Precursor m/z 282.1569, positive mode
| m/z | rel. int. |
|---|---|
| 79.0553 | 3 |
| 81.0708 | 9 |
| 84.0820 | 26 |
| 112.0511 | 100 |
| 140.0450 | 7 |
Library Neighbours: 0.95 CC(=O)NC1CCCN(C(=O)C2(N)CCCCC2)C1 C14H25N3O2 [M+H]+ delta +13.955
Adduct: [M+H]+
Candidate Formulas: C9H20FN5O4 (-1.1 ppm), C12H19N5O3 (+3.0 ppm), C12H27NO2S2 (+4.6 ppm), C7H20ClN9O (+6.0 ppm), C9H23N5O3S (-9.0 ppm); 13 CHNOPSFCl formulas within 10 ppm
Formula: C12H19N5O3
Diagnostic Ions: 84.0820 = tetrahydropyridinium (piperidine type)
Smiles: Cn1cnn(CC(=O)N2CCCCC2CC(N)=O)c1=O
Instrument: Bruker timsTOF Pro 2
Collision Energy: 40 eV
